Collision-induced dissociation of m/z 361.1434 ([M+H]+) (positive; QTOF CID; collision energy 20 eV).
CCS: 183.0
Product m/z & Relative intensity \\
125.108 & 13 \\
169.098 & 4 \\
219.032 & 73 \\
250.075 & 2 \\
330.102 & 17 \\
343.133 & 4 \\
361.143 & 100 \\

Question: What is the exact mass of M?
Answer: 360.1353
Question: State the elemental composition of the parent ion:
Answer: C18H22ClN4O2+
Question: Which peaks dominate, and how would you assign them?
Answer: 343.133 C18H20ClN4O+, 330.102 C17H17ClN3O2+, 219.032 C11H8ClN2O+, 169.098 C8H13N2O2+, 125.108 C7H13N2+
Question: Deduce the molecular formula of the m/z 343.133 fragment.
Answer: C18H20ClN4O+
Question: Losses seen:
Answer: H2O (water) to 343.133; CH5N (methylamine) to 330.102
Question: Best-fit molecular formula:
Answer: C18H21ClN4O2
Question: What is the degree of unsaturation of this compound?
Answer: 10
Question: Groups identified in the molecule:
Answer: amide; benzene ring; piperidine; pyrazole; aryl chloride
Question: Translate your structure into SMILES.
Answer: CNC(=O)C1CCCN(C(=O)c2nn(-c3ccccc3Cl)cc2C)C1
Question: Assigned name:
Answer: 1-[1-(2-chlorophenyl)-4-methyl-1H-pyrazole-3-carbonyl]-N-methylpiperidine-3-carboxamide
